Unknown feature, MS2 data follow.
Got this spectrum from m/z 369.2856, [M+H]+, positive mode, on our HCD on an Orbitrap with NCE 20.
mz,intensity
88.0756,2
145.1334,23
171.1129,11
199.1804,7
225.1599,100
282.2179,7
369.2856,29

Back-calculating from [M+H]+, 369.2856 - 1.0073 yields a neutral mass of 368.2783 Da.
Neutral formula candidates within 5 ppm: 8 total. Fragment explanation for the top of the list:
C19H36N4O3 -1.1 ppm, 100%
C13H37N8O2P +1.7 ppm, 26%
C12H36N10OS -3.0 ppm, 100%
C12H33FN10O2 +3.1 ppm, 26%
Tied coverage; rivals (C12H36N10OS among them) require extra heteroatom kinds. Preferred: C19H36N4O3, -1.1 ppm, RDBE 4.
MS2 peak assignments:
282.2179 C15H28N3O2+, loss of morpholine (C4H9NO)
225.1599 C12H21N2O2+, loss of C7H16N2O
199.1804 C11H23N2O+, loss of C8H14N2O2
171.1129 C8H15N2O2+, loss of C11H22N2O
145.1334 C7H17N2O+, loss of C12H20N2O2
Formula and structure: C19H36N4O3; CC(CNC(=O)NCC1(N2CCOCC2)CCCCC1)N1CCOCC1
